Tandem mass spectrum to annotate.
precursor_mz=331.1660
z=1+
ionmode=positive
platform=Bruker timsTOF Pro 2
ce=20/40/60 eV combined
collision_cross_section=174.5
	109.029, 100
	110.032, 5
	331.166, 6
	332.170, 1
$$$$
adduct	[M+H]+
neutral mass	330.1580
precursor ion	C18H23N2O4+
formula	C18H22N2O4
smiles	Cc1occc1C(=O)N1CC(C)N(C(=O)c2ccoc2C)CC1C
